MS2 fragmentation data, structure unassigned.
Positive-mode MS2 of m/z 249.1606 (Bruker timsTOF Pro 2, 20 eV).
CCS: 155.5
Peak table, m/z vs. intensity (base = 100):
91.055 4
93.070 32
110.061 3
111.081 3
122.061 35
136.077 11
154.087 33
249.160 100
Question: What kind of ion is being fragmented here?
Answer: [M+H]+
Question: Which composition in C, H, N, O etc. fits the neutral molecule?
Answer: C14H20N2O2
Question: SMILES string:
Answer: Cc1ccc(C(=O)N2C3CCC2CC(O)C3)n1C
Question: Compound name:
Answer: 8-(1,5-dimethyl-1H-pyrrole-2-carbonyl)-8-azabicyclo[3.2.1]octan-3-ol
